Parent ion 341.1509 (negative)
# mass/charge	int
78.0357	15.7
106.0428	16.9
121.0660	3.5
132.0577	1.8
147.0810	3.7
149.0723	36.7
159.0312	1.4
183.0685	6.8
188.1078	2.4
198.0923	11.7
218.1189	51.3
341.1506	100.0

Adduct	[M-H]-
Formula	C19H22N2O4
Fragments	218.1189 C13H16NO2-, 149.0723 C8H9N2O-, 147.0810 C10H11O-, 121.0660 C8H9O-, 106.0428 C7H6O-, 78.0357 C5H4N-
Smiles	CC(Cc1ccc(OC)cc1)N(CC)C(=O)c1cccc(C(=O)O)n1
Instrument	Bruker timsTOF Pro 2
Collision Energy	20/40/60 eV combined
Ccs	184.8
